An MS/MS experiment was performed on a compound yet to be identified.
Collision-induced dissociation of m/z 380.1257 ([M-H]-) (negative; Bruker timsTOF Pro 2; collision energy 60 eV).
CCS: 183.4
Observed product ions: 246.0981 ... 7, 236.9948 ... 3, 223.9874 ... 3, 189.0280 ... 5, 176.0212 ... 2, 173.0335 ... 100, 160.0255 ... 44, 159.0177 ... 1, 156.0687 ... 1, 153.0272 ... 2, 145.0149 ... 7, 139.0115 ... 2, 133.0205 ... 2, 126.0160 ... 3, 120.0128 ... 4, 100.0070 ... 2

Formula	C15H22F3N3O3S
Groups	alcohol, aniline nitrogen, sulfonamide, pyridine, pyrrolidine, trifluoromethyl
Smiles	C1CCN(S(=O)(=O)c2cnc(NCC(C)(C)CO)c(C(F)(F)F)c2)C1
